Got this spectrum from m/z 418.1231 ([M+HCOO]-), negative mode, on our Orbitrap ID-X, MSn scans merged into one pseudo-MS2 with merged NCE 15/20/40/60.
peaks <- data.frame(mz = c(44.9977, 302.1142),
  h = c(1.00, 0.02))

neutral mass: 373.1249
formula: C16H18F3N3O4
smiles: O=C(CCc1nc(-c2ccoc2)no1)N1CCCC(O)(C(F)(F)F)CC1
